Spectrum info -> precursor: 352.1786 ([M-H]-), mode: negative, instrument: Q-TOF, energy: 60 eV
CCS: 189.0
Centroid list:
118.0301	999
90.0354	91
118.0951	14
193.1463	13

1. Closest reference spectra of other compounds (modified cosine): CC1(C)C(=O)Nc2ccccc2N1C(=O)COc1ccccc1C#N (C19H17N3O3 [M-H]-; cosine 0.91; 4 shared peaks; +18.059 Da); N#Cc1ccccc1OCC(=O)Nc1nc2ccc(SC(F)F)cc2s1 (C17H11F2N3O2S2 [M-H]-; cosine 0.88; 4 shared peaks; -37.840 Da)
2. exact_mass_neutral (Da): 353.1852
3. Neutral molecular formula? C19H23N5O2
4. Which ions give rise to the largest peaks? 118.0301 C7H4NO-; 90.0354 C6H4N-
5. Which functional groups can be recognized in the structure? amide, nitrile, benzene ring, piperidine
6. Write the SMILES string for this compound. CC(C)c1nc(C2CCCCN2C(=O)COc2ccccc2C#N)n[nH]1
